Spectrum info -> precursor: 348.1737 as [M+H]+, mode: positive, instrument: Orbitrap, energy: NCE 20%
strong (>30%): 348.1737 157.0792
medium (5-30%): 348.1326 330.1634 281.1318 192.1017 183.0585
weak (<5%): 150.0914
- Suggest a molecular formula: C18H25N3O2S
- Please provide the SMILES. CC(C)(C)c1csc(NC(=O)CC2(n3cccc3)CCOCC2)n1
- Identified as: N-(4-tert-butyl-1,3-thiazol-2-yl)-2-[4-(1H-pyrrol-1-yl)tetrahydro-2H-pyran-4-yl]acetamide
